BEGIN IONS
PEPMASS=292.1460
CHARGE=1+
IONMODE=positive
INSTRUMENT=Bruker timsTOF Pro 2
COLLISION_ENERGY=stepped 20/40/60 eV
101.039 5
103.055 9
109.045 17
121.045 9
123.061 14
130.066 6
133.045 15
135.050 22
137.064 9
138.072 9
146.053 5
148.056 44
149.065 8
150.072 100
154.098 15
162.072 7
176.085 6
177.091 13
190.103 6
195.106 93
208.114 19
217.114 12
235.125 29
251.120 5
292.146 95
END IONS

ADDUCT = [M+H]+
FORMULA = C15H18FN3O2
SMILES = Cc1nonc1CN1CC(C)OC(c2ccc(F)cc2)C1
